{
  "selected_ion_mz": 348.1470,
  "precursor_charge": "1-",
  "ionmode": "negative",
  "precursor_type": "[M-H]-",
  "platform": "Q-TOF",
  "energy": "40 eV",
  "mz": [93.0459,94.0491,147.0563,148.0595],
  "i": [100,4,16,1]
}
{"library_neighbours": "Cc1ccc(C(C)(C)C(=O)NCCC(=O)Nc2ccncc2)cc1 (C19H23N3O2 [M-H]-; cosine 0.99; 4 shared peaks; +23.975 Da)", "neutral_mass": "349.1539", "candidate_formulas": "C19H19N5O2 (+1.2 ppm), C13H26F3NO4S (+2.3 ppm), C15H27NO6S (-4.7 ppm); 54 CHNOPSFCl formulas within 10 ppm", "formula": "C19H19N5O2", "precursor_ion": "C19H18N5O2-", "fragments": "147.0563 C8H7N2O-; 93.0459 C5H5N2-", "smiles": "Cn1ncc(C(=O)NCCC(=O)Nc2ccncc2)c1-c1ccccc1"}
